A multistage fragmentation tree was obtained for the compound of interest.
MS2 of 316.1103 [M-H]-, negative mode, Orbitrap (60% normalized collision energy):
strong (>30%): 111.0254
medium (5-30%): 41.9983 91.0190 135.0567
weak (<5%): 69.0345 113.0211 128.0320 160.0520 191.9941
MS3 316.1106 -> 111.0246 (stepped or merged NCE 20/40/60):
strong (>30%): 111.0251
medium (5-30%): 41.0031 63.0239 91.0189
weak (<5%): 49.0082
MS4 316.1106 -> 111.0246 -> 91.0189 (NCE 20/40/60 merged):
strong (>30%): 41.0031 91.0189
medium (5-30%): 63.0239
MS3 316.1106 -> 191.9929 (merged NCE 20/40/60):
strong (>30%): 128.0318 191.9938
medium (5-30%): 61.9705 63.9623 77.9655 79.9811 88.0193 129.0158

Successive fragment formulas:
C16H15FN3O3- -(C10H11N3O2)-> C6H4FO- -(FH)-> C6H3O-
Which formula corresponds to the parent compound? C16H16FN3O3
Best-matching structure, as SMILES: NC(=O)c1cccc(NC(=O)NCCOc2ccc(F)cc2)c1
